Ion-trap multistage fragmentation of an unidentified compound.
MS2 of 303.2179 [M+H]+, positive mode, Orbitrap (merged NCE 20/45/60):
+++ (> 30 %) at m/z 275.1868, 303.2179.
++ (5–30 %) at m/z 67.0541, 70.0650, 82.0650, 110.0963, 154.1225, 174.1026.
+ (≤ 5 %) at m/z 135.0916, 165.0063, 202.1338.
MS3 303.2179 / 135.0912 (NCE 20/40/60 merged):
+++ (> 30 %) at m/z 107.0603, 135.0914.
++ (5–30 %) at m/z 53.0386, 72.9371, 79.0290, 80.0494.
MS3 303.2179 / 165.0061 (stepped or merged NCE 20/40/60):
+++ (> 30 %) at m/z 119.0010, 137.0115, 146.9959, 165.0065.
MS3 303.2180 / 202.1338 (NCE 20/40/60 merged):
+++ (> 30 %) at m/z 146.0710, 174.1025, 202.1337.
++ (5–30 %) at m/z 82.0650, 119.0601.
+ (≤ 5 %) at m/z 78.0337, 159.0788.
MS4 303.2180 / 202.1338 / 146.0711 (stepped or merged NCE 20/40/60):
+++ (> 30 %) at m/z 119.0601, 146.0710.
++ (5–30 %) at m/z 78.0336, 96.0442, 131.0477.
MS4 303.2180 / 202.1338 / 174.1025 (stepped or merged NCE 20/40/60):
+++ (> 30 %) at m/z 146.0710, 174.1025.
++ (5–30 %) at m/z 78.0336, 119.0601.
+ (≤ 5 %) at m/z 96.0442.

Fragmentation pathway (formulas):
C17H27N4O+, minus C9H16N2O gives C8H11N2+
C17H27N4O+, minus C5H11NO gives C12H16N3+, minus C4H8 gives C8H8N3+
C17H27N4O+, minus C5H11NO gives C12H16N3+, minus C2H4 gives C10H12N3+
- Best-fit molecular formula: C17H26N4O
- Give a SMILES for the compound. c1nc(NC2CCN(C3CCOCC3)C2)cc(C2CCC2)n1
